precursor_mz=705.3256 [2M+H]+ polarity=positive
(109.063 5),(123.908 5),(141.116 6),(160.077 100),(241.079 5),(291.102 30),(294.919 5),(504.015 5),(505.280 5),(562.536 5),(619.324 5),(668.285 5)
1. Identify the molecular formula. C21H21FN2O2
2. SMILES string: COc1ccc2[nH]cc(CC(=O)NCC3(c4cccc(F)c4)CC3)c2c1
3. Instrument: Bruker timsTOF Pro 2
4. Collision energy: 60 eV
5. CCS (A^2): 246.5
